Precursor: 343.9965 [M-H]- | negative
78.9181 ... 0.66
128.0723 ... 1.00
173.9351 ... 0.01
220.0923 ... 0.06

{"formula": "C13H16BrNO3S", "rdbe": "6", "smiles": "O=C(O)C1CCCN(C(=O)CCc2cc(Br)cs2)C1", "instrument": "Bruker timsTOF Pro 2", "collision_energy": "40 eV", "ccs": "183.2"}
